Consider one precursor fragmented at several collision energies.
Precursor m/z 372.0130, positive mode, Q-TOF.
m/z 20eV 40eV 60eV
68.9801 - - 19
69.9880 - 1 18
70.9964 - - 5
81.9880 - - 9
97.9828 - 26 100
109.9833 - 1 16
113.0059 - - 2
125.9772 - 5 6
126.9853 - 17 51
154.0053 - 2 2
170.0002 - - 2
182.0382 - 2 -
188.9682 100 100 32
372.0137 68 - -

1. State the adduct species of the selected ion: [M+H]+
2. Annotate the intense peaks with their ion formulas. 188.9682 C6H5O3S2+
3. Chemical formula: C15H14ClNO4S2
4. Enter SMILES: CC1CN(C(=O)c2ccc(S(C)(=O)=O)s2)c2cccc(Cl)c2O1
